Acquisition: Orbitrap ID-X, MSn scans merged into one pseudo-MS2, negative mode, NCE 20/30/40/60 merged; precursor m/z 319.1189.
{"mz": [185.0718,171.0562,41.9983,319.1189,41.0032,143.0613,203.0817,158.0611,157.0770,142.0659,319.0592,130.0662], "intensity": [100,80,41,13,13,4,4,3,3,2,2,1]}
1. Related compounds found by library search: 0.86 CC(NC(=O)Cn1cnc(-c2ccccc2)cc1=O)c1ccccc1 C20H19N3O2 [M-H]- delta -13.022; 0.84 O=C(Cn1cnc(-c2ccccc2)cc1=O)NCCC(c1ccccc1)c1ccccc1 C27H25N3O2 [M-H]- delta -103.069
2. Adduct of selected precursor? [M-H]-
3. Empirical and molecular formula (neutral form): C18H16N4O2
4. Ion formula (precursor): C18H15N4O2-
5. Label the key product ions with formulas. 185.0718 C11H9N2O-, 171.0562 C10H7N2O-, 41.9983 CNO-
6. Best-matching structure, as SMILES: Cc1cccnc1NC(=O)Cn1cnc(-c2ccccc2)cc1=O
